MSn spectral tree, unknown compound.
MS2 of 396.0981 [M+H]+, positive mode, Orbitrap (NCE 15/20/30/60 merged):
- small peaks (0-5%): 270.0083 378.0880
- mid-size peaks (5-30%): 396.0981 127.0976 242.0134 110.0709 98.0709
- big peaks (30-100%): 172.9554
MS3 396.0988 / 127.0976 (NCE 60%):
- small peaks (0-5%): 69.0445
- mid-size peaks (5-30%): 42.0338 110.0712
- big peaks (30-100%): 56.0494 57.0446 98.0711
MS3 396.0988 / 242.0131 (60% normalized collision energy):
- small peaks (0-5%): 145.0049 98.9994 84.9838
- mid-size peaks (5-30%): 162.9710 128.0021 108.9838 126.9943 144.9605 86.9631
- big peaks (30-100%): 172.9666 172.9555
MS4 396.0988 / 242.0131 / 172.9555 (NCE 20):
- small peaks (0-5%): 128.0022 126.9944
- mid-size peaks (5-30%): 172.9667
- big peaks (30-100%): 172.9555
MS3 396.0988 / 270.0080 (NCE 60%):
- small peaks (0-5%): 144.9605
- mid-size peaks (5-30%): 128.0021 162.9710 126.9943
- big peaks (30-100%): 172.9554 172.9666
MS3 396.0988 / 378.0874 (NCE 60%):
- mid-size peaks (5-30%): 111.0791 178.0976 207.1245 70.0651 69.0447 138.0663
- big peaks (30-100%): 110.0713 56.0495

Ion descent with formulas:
C17H20Cl2N5O2+, minus C12H9Cl2NO2 gives C5H11N4+
C17H20Cl2N5O2+, minus C6H10N4O gives C11H10Cl2NO+, minus C4H7N gives C7H3Cl2O+
C17H20Cl2N5O2+, minus C5H10N4 gives C12H10Cl2NO2+
C17H20Cl2N5O2+, minus H2O gives C17H18Cl2N5O+
formula: C17H19Cl2N5O2
smiles: Cc1nnc(CNC(=O)C2CCCN2C(=O)c2cc(Cl)ccc2Cl)n1C
name: 1-(2,5-dichlorobenzoyl)-N-[(4,5-dimethyl-4H-1,2,4-triazol-3-yl)methyl]pyrrolidine-2-carboxamide
